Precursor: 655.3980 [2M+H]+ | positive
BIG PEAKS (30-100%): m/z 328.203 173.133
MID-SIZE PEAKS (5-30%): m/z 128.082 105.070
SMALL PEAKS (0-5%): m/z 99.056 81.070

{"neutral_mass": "327.1947", "formula": "C19H25N3O2", "smiles": "CCc1nnc(CNC(=O)C2(c3ccccc3C)CCCCC2)o1", "instrument": "Bruker timsTOF Pro 2", "collision_energy": "stepped 20/40/60 eV", "ccs": "251.3"}
